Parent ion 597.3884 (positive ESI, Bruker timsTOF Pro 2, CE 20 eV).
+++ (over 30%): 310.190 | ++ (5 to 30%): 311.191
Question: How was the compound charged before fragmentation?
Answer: [2M+Na]+
Question: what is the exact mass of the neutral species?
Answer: 287.1998
Question: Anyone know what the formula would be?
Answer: C17H25N3O
Question: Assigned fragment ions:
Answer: 310.190 C17H25N3NaO+
